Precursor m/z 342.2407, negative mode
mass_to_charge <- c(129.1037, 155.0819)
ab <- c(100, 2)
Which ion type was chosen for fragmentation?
[M+HCOO]-
Formula:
C16H31N3O2
MS2 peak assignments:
129.1037 C6H13N2O-
Report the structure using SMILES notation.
CC(C)(C)C(NC(=O)NCC1CCCCCCC1)C(N)=O
Known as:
(2S)-2-{[(cyclooctylmethyl)carbamoyl]amino}-3,3-dimethylbutanamide
Instrument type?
Bruker timsTOF Pro 2
Collision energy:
40 eV
CCS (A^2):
189.0
